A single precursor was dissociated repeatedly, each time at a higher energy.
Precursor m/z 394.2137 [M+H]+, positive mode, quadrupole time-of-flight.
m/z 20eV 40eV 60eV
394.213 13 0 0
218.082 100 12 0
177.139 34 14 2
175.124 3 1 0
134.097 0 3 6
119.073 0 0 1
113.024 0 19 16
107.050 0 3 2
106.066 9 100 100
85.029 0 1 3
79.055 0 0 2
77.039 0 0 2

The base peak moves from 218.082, C12H12NO3+, at the lowest energy to 106.066, C7H8N+, at the highest.
FORMULA: C23H27N3O3
SMILES: Cc1cccc(N2CCN(Cc3ccc(NC(=O)C4CC4C(=O)O)cc3)CC2)c1
